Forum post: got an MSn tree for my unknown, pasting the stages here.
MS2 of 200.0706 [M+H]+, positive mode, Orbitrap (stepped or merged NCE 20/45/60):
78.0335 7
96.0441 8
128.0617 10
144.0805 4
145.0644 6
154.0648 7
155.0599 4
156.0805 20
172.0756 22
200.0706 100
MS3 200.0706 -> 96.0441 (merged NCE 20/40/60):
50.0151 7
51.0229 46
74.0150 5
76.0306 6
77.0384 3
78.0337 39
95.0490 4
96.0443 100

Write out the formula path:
C12H10NO2+ -(C7H4O)-> C5H6NO+
{"formula": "C12H9NO2", "name": "3-Phenylisonicotinic acid", "smiles": "O=C(O)c1ccncc1-c1ccccc1"}
